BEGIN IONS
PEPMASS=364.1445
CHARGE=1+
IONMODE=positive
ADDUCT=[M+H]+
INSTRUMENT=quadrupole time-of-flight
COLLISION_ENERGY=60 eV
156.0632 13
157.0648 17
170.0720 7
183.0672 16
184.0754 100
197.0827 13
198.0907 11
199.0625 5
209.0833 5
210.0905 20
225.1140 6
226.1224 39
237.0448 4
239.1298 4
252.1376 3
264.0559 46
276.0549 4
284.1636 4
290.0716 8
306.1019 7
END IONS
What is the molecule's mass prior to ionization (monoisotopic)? 363.1365. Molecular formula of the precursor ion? C16H22N5O3S+. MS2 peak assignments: 306.1019 C13H16N5O2S+; 290.0716 C12H12N5O2S+; 284.1636 C16H20N4O+; 276.0549 C11H10N5O2S+; 264.0559 C10H10N5O2S+; 239.1298 C14H15N4+; 225.1140 C13H13N4+; 209.0833 C12H9N4+. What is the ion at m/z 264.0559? C10H10N5O2S+. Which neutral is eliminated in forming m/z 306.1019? C3H6O. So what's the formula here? C16H21N5O3S. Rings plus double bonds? 9. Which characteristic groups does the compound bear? methoxy; sulfonamide; benzene ring; imidazole; pyrazole. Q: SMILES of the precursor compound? CCCn1cc(-c2nc3cc(S(N)(=O)=O)ccc3n2CCOC)cn1.
